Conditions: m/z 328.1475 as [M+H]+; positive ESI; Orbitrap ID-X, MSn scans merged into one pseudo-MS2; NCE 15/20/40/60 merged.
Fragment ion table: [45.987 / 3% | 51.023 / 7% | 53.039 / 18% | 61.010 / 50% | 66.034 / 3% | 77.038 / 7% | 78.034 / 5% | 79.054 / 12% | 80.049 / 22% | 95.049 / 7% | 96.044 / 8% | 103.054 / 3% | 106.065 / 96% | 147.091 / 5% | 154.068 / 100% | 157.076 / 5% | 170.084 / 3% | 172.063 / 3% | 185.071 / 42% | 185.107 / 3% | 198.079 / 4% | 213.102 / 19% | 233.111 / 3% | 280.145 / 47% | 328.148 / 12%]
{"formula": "C18H21N3OS", "name": "N-(1-methyl-1H-indol-5-yl)-4-(methylsulfanyl)-2-(1H-pyrrol-1-yl)butanamide", "smiles": "CSCCC(C(=O)Nc1ccc2c(ccn2C)c1)n1cccc1"}
